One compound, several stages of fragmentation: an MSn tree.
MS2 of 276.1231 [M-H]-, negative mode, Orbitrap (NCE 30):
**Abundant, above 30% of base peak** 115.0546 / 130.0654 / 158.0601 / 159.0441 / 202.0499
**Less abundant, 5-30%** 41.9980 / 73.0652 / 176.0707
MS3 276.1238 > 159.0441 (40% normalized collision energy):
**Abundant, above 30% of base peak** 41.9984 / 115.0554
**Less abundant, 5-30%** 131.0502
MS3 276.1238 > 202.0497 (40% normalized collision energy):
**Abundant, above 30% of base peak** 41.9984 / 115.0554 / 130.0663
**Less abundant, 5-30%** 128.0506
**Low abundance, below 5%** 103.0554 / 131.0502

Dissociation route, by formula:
C15H18NO4- -(C5H11NO2)-> C10H7O2-
C15H18NO4- -(C4H10O)-> C11H8NO3-
FORMULA	C15H19NO4
NAME	Boc-D-Tic-OH
SMILES	CC(C)(C)OC(=O)N1Cc2ccccc2CC1C(=O)O
